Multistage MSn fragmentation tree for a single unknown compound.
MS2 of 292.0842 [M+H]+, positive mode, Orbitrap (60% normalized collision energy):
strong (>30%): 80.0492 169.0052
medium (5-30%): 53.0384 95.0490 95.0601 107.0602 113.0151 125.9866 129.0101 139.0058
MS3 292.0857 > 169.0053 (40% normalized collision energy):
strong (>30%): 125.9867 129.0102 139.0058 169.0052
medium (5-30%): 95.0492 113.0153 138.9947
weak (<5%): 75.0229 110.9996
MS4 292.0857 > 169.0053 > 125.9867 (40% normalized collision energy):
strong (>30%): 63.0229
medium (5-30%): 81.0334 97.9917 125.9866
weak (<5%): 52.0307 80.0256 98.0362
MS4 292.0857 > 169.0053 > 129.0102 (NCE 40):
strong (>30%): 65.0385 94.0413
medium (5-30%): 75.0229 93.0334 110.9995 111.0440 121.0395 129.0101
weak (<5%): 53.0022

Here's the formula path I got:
C14H15ClN3O2+ -(C6H9N3)-> C8H6ClO2+ -(C2H3O)-> C6H3ClO+
C14H15ClN3O2+ -(C6H9N3)-> C8H6ClO2+ -(C2O)-> C6H6ClO+
Elemental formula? C14H14ClN3O2. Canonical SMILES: COc1cc(Cl)ccc1C(=O)N1CCc2nc[nH]c2C1. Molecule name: 5-(4-CHLORO-2-METHOXYBENZOYL)-4,5,6,7-TETRAHYDRO-1H-IMIDAZO[4,5-C]PYRIDINE.
